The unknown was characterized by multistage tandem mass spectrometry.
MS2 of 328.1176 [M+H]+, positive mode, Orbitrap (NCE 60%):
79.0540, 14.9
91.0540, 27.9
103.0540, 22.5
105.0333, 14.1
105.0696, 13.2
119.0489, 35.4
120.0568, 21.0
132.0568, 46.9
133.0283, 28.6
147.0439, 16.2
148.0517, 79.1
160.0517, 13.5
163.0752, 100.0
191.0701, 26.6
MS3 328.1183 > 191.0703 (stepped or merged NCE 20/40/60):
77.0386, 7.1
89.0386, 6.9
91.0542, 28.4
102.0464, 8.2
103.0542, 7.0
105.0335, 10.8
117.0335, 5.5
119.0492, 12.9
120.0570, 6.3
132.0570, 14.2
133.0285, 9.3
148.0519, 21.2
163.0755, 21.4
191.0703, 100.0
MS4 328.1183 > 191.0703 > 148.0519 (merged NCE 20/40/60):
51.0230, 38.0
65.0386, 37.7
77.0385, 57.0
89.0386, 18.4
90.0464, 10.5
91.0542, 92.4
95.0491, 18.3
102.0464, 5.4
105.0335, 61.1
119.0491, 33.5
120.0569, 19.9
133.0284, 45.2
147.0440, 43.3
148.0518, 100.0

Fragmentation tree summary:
C18H18NO5+ -(C7H7NO2)-> C11H11O3+ -(C2H3O)-> C9H8O2+
Formula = C18H17NO5
Class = Cinnamic acid amides
Name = tranilast
Smiles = COc1ccc(C=CC(=O)Nc2ccccc2C(=O)O)cc1OC
